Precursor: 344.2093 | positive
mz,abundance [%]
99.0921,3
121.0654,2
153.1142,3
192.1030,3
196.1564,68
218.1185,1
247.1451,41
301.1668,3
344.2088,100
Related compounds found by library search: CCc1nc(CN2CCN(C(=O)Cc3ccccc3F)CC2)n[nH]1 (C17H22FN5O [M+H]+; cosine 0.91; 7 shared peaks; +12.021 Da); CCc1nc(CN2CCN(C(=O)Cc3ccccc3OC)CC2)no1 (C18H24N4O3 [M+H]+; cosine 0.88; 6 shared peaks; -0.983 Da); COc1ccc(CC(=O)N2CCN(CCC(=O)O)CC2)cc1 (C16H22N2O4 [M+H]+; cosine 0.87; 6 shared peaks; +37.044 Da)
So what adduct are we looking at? [M+H]+
Which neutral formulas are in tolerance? C18H25N5O2 (+3.5 ppm), C15H29ClF3N3 (+5.3 ppm), C11H30FN7S2 (+9.4 ppm), C12H30ClN5O4 (+9.9 ppm); 27 CHNOPSFCl formulas within 10 ppm
Empirical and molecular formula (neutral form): C18H25N5O2
Structure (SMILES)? C(C)c1nc(CN2CCN(C(=O)Cc3ccc(OC)cc3)CC2)n[nH]1
Which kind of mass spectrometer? Bruker timsTOF Pro 2
CE: 20 eV
CCS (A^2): 185.7
